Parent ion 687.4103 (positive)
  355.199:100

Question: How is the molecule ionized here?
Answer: [2M+Na]+
Question: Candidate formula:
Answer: C19H28N2O3
Question: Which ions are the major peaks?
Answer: 355.199 C19H28N2NaO3+
Question: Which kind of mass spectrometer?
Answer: Bruker timsTOF Pro 2
Question: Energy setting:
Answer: 20/40/60 eV combined
Question: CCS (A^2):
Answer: 282.2
